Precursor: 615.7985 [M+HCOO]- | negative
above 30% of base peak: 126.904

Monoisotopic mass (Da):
570.8002
Neutral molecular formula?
C11H12I3NO2
Product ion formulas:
126.904 I-
Notable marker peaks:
126.904 = iodide
Molecule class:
Phenylpropanoids and polyketides > Phenylpropanoic acids
Functional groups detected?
carboxylic acid; aniline nitrogen; benzene ring
What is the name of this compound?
Iopanoic acid
Resolved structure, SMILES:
O=C(O)C(CC)Cc1c(I)cc(I)c(N)c1I
MS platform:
Orbitrap ID-X
CE:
NCE 60%
